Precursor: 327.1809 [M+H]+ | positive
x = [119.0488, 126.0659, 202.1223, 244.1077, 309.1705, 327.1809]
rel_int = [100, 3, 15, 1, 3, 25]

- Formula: C18H22N4O2
- What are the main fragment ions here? 202.1223 C13H16NO+, 119.0488 C8H7O+
- Identify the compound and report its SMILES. COc1cc(NC2CCN(C(=O)c3cccc(C)c3)CC2)ncn1
- Instrument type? Orbitrap ID-X
- Which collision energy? NCE 30
